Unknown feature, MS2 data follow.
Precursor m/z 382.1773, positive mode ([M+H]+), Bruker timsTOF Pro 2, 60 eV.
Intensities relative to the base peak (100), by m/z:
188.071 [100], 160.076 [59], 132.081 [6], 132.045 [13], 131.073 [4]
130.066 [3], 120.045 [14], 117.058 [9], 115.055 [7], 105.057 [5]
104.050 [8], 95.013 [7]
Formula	C21H23N3O4
Smiles	c1(C(=O)N2CCC(NC(=O)c3ccc(N4CCCC4=O)cc3)CC2)ccco1
